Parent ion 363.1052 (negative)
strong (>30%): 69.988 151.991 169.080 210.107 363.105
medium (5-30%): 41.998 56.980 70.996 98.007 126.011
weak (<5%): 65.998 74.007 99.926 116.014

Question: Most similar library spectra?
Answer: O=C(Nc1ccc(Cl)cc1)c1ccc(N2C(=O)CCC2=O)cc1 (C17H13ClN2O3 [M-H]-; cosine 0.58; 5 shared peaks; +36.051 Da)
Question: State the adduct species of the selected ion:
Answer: [M-H]-
Question: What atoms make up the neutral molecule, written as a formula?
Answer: C17H21ClN4OS
Question: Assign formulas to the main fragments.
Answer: 210.107 C10H16N3S-; 169.080 C8H13N2S-; 151.991 C7H3ClNO-; 126.011 C6H5ClN-; 116.014 C7H2NO-; 98.007 C4H4NS-; 65.998 C3NO-; 41.998 CNO-
Question: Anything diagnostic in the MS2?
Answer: 41.998 = cyanate
Question: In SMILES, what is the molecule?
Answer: Cc1nc(CN2CCCN(C(=O)Nc3cccc(Cl)c3)CC2)cs1
Question: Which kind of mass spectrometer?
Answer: Orbitrap ID-X, MSn scans merged into one pseudo-MS2
Question: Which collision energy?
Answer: stepped or merged NCE 20/40/45/60
